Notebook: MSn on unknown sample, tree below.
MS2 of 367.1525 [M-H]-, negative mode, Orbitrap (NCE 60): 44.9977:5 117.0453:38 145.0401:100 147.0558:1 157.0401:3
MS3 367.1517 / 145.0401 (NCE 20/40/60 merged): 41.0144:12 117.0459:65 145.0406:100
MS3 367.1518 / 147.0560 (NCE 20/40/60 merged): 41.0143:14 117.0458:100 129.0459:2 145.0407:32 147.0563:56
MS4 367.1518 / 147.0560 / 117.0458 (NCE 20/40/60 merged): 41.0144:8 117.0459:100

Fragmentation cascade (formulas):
C18H19N6O3-, minus C10H14N4O2 gives C8H5N2O-
C18H19N6O3-, minus C10H12N4O2 gives C8H7N2O-, minus CH2O gives C7H5N2-
formula: C18H20N6O3
smiles: O=C(C(O)C(O)c1nc2ccccc2[nH]1)N1CCN(c2ncccn2)CC1
